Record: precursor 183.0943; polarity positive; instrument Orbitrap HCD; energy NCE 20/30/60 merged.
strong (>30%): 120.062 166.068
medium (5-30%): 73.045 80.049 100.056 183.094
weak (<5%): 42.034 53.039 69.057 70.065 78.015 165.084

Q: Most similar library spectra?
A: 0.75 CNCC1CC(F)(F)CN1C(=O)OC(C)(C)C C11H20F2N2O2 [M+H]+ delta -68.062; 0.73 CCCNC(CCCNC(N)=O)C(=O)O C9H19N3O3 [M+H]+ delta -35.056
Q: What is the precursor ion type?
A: [M+H]+
Q: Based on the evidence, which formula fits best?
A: C6H12F2N2O2
Q: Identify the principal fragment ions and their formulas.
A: 166.068 C6H10F2NO2+, 120.062 C5H8F2N+, 100.056 C5H7FN+
Q: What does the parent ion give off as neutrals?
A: H3N (ammonia) to 166.068
Q: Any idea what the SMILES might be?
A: NCCCC(N)(C(=O)O)C(F)F
Q: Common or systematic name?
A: Eflornithine
